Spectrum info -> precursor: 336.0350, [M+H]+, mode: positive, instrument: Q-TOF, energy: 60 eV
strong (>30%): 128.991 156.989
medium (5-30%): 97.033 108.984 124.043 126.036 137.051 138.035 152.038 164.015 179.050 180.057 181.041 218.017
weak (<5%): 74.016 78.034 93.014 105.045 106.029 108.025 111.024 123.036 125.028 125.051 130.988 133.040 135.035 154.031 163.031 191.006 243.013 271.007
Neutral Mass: 335.0273
Formula: C15H8ClF2N3O2
Smiles: O=C(Nc1cc2c(=O)[nH]cnc2cc1F)c1ccc(F)c(Cl)c1
Name: 3-chloro-4-fluoro-N-(7-fluoro-4-oxo-3,4-dihydroquinazolin-6-yl)benzamide
